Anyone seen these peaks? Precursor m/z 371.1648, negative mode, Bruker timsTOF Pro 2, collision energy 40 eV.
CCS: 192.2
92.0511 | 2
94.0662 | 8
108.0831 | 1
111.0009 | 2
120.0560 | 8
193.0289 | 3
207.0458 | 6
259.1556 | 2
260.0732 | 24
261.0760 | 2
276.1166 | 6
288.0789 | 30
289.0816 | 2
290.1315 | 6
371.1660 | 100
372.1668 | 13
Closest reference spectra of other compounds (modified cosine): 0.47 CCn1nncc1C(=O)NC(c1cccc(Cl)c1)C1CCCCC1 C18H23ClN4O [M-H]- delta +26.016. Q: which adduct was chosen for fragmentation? [M-H]-. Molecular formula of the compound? C20H25ClN4O. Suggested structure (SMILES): O=C(NC(c1cccc(Cl)c1)C1CCCCC1)C1CCc2[nH]nnc2C1.
